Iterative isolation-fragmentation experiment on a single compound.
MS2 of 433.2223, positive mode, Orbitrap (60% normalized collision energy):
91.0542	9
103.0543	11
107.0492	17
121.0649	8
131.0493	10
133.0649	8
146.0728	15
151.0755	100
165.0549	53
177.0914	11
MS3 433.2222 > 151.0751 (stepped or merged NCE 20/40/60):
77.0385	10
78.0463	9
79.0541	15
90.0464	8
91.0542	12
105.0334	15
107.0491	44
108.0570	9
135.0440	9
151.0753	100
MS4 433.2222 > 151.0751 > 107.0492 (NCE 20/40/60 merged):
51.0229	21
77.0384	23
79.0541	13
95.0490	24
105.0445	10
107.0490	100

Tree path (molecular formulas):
C24H33O7+ -(C15H22O5)-> C9H11O2+ -(C2H4O)-> C7H7O+
State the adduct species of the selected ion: [M+H]+. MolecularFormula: C24H32O7. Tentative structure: COCC(Cc1ccc(OC)c(OC)c1)C(COC)Cc1cc(OC)c2c(c1)OCO2. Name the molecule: Niranthin. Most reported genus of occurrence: Phyllanthus.
